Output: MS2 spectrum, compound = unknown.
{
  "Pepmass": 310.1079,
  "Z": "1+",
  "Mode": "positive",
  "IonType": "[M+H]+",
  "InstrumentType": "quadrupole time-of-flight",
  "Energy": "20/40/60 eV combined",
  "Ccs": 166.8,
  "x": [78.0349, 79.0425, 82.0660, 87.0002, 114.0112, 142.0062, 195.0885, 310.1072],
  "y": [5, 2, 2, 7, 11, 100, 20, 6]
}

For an [M+H]+ ion, the uncharged species has mass 310.1079 - 1.0073 = 309.1006 Da.
formula_candidates=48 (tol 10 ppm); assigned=C13H16ClN5O2; error=+4.4 ppm; rdbe=8
Diagnostic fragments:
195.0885 C8H11N4O2+, loss of C5H6ClN
142.0062 C6H5ClNO+, loss of C7H12N4O
114.0112 C5H5ClN+, loss of C8H12N4O2
78.0349 C5H4N+, loss of C8H13ClN4O2
Compound: Cn1cc(Cl)cc1C(=O)N1CCC(O)(Cn2ccnn2)C1; Formula: C13H16ClN5O2
